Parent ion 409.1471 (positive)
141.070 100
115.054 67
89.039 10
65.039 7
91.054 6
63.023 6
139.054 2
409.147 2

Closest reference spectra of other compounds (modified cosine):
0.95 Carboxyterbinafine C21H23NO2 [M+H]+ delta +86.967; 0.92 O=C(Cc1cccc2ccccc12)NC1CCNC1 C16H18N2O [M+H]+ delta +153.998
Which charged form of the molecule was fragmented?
[M+H]+
Candidate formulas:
C22H18F2N4O2 (+0.1 ppm), C16H23ClF6N2O (-1.2 ppm), C18H30Cl2N2O2S (-1.7 ppm), C16H28N2O6S2 (+2.3 ppm), C10H21F4N8O3P (-3.0 ppm); 93 CHNOPSFCl formulas within 5 ppm
Neutral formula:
C22H18F2N4O2
Are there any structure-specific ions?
91.054 = benzyl/tropylium
Connectivity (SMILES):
CN(Cc1cccc2ccccc12)C(=O)c1ncn(-c2ccc(OC(F)F)cc2)n1
Which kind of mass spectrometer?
Orbitrap ID-X, MSn scans merged into one pseudo-MS2
Collision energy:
NCE 15/20/30/40/60 merged
